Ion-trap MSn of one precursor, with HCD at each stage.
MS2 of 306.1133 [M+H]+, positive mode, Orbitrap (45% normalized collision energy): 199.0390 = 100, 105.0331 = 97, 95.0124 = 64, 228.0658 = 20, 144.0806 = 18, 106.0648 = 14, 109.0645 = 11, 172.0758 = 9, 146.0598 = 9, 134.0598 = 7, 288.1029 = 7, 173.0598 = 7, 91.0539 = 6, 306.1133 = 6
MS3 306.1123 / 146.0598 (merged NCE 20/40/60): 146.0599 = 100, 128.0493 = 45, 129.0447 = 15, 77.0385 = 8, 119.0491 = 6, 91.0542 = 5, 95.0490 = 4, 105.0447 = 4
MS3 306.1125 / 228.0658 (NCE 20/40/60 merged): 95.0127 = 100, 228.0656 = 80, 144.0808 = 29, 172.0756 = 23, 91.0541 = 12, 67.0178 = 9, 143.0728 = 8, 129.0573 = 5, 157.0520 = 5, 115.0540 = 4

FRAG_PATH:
C19H16NO3+, minus C6H6 gives C13H10NO3+
Q: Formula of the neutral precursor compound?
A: C19H15NO3
Q: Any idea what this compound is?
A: 5-benzoyl-N-(3-methylphenyl)-2-furamide
Q: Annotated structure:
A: Cc1cccc(NC(=O)c2ccc(C(=O)c3ccccc3)o2)c1
